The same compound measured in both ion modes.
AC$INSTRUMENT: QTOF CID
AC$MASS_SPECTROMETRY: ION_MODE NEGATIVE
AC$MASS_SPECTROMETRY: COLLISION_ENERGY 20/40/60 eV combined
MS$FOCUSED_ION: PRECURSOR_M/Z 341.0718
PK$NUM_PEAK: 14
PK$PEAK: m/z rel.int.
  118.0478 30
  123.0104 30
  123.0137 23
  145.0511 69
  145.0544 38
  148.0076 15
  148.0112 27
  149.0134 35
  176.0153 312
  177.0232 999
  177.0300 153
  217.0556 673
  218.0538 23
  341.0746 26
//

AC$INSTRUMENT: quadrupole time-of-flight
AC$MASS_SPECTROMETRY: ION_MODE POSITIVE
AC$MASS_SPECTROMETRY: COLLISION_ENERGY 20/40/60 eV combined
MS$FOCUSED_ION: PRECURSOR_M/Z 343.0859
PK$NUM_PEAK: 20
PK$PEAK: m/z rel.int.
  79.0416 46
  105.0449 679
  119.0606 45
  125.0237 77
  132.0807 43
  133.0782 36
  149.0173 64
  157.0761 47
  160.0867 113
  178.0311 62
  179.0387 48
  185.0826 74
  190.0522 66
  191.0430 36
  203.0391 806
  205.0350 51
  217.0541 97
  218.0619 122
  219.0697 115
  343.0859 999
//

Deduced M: 342.0791 from 341.0718 as [M-H]-, 342.0786 from 343.0859 as [M+H]+.
{"formula": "C16H14N4O3S", "fragments": "from the [M-H]- precursor, 217.0556 C10H9N4S-; 177.0232 C7H5N4S-; 145.0511 C7H5N4-; 123.0104 C6H3O3-", "smiles": "C=CCn1c(SCc2cc(=O)c(O)co2)nnc1-c1ccncc1"}
